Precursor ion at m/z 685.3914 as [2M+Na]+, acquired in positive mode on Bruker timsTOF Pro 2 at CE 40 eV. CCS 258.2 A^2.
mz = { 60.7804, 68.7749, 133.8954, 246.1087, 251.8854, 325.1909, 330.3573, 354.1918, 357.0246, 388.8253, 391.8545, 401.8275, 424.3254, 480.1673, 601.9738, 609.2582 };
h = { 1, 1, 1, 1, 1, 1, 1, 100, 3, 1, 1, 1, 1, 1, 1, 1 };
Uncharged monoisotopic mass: 331.2008
Empirical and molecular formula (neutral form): C17H25N5O2
